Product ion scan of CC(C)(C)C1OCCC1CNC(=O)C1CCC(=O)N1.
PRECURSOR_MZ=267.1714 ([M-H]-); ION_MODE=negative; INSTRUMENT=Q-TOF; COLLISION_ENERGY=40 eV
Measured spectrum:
BIG PEAKS, over 30% at m/z 82.0305 [C4H4NO-], 109.0413 [C5H5N2O-], 127.0512 [C5H7N2O2-], 211.1447 [C11H19N2O2-], 267.1728 [C14H23N2O3-].
SMALL PEAKS, up to 5% at m/z 113.0417, 125.0718 [C6H9N2O-].
